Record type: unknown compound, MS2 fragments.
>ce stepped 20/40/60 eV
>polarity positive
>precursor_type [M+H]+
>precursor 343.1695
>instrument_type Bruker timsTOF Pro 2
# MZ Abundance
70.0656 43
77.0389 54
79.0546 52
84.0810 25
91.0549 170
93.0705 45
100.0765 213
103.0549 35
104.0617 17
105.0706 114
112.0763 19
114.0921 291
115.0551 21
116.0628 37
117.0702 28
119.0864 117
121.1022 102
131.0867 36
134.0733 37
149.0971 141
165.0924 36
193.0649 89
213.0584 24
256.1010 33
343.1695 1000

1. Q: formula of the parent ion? C16H27N2O4S+
2. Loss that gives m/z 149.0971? C6H14N2O3S
3. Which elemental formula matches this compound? C16H26N2O4S
4. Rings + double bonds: 5
5. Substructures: methoxy, tertiary amine, sulfonamide, benzene ring, morpholine
6. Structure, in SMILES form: COc1c(C)cc(S(=O)(=O)NCCN2CCOCC2)c(C)c1C
7. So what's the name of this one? 4-methoxy-2,3,5-trimethyl-N-[2-(morpholin-4-yl)ethyl]benzene-1-sulfonamide
